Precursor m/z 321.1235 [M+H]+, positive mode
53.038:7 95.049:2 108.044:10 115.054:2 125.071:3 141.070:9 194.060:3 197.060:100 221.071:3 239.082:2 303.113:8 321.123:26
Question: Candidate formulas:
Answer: C19H16N2O3 (+0.4 ppm), C12H21F4O3P (-0.7 ppm), C9H14F2N8O3 (+1.7 ppm), C16H20ClF3O (+2.3 ppm), C9H22F2N4O2S2 (+3.1 ppm); 28 CHNOPSFCl formulas within 5 ppm
Question: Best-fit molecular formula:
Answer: C19H16N2O3
Question: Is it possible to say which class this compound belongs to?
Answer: Benzene and substituted derivatives / Diphenylethers
Question: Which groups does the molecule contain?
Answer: amide, benzene ring, furan
Question: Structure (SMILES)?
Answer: Cc1ccc(C=NNC(=O)c2ccccc2Oc2ccccc2)o1
Question: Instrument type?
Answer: Orbitrap ID-X
Question: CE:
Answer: NCE 20/30/60 merged
